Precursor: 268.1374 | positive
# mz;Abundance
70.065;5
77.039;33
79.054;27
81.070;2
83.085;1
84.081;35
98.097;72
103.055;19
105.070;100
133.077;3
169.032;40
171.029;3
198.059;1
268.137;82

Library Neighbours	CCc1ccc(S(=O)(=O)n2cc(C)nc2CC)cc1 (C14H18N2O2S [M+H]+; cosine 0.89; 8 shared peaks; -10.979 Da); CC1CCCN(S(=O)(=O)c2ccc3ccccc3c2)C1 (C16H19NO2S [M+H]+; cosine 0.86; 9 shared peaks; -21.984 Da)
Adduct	[M+H]+
Formula	C14H21NO2S
Precursor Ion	C14H22NO2S+
Fragments	169.032 C8H9O2S+; 105.070 C8H9+; 98.097 C6H12N+
Name	1-(3,4-dimethylbenzenesulfonyl)-3-methylpiperidine
Smiles	O=S(=O)(c1ccc(C)c(C)c1)N1CCCC(C)C1
Instrument	Bruker timsTOF Pro 2
Collision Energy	stepped 20/40/60 eV
Ccs	160.1
